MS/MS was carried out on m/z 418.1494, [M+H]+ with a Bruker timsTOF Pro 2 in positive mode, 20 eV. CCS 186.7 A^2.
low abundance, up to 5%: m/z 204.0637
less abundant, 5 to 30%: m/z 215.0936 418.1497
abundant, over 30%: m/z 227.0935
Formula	C20H18F3N5O2
Groups	aniline nitrogen, benzene ring, pyrimidine, trifluoromethyl
Smiles	CCn1c(=O)c2ccccc2n2c(CNc3ccccc3OCC(F)(F)F)nnc12
Name	4-ethyl-1-({[2-(2,2,2-trifluoroethoxy)phenyl]amino}methyl)-4H,5H-[1,2,4]triazolo[4,3-a]quinazolin-5-one
